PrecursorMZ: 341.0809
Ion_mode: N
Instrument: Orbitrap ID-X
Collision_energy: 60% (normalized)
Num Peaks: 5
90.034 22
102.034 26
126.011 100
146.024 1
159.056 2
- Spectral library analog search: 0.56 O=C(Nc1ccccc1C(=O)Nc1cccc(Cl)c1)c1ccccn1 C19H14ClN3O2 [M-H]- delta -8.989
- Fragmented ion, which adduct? [M-H]-
- Neutral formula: C17H15ClN4O2
- What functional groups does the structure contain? urea, benzene ring, aryl chloride
- 2D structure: N(Cc1nn(C)c(=O)c2ccccc12)C(=O)Nc1ccccc1Cl
